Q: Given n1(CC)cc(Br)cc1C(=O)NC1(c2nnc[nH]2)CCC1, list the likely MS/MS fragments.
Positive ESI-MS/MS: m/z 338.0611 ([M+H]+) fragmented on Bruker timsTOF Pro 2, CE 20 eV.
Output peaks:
质荷比 相对强度 归属
199.9709 100 C7H7BrNO+
122.0716 83 C6H8N3+
338.0618 20 C13H17BrN5O+
165.0773 17 C7H9N4O+
173.9916 7 C6H9BrN+
321.0355 3 C13H14BrN4O+
216.9978 3 C7H10BrN2O+
CCS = 174.3
